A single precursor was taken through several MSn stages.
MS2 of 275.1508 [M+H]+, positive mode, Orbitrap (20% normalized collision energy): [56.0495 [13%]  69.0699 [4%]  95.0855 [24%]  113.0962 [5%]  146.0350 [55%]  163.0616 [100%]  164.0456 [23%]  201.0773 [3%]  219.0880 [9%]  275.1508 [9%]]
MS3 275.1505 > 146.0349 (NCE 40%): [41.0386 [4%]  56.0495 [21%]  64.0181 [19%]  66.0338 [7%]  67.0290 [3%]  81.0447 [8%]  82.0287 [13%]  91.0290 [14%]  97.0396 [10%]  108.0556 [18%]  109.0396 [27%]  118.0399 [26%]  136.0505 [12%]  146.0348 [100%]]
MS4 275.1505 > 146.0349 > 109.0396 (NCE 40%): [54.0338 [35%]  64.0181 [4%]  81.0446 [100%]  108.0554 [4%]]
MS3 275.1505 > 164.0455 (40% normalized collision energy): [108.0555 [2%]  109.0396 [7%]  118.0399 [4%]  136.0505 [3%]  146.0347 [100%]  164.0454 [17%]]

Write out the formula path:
C14H19N4O2+ -(C7H15NO)-> C7H4N3O+
Best-fit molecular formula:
C14H18N4O2
Structural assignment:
CC1(C)CC(NC(=O)c2cnn3cccnc23)CCO1
